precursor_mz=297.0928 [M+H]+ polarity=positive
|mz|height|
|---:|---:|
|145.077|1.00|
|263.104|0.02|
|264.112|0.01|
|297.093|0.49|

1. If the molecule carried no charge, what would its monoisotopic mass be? 296.0844
2. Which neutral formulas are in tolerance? C6H16F3N4O4P (-2.0 ppm), C14H12N6S (+3.7 ppm), C13H13F5O2 (+6.6 ppm); 47 CHNOPSFCl formulas within 10 ppm
3. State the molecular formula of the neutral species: C14H12N6S
4. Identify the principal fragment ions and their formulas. 145.077 C9H9N2+
5. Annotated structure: Cc1ccc2nc(CSc3ncc(C#N)c(N)n3)cn2c1
6. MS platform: Bruker timsTOF Pro 2
7. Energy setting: 20 eV
